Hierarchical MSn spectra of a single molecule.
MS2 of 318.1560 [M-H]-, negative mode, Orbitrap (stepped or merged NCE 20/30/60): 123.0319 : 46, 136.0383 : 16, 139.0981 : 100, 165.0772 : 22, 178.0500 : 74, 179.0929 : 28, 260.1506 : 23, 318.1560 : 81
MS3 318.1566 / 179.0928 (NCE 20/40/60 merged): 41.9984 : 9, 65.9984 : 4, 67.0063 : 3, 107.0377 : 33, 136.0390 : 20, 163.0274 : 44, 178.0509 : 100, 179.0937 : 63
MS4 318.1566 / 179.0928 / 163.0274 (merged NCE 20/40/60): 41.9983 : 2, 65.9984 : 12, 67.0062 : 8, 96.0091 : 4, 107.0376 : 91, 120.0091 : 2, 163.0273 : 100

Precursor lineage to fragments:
C15H20N5O3-, minus C7H9NO2 gives C8H11N4O-
MolecularFormula: C15H21N5O3
Structure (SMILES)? COc1cn(CC(=O)Nc2n[nH]c(CC(C)C)n2)c(C)cc1=O
